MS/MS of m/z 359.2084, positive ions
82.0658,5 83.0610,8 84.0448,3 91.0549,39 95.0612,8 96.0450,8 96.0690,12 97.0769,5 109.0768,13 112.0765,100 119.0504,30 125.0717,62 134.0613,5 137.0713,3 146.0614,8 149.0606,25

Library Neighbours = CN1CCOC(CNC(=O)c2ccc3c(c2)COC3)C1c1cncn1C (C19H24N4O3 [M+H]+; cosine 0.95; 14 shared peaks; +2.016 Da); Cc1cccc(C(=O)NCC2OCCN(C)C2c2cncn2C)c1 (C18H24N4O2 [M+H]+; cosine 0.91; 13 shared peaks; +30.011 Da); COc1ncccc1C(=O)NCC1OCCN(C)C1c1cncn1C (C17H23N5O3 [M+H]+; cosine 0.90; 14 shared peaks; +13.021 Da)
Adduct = [M+H]+
Neutral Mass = 358.2005
Formula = C19H26N4O3
Fragments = 125.0717 C6H9N2O+; 112.0765 C6H10NO+; 91.0549 C7H7+
Groups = amide, methoxy, tertiary amine, benzene ring, morpholine, imidazole
Smiles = COCc1ccccc1C(=O)NCC1OCCN(C)C1c1cncn1C
Instrument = Bruker timsTOF Pro 2
Collision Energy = 60 eV
Ccs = 183.3
